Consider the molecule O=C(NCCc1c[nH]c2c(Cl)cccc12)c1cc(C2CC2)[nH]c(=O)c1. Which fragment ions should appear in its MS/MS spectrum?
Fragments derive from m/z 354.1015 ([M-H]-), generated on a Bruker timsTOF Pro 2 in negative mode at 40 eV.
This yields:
- below 5%: 132.046 [C8H6NO-], 150.012 [C8H5ClN-], 189.066 [C10H9N2O2-]
- 5-30%: 106.066 [C7H8N-], 164.027 [C9H7ClN-], 219.033 [C11H8ClN2O-], 354.101 [C19H17ClN3O2-]
- above 30% of base peak: 134.061 [C8H8NO-], 177.067 [C9H9N2O2-]
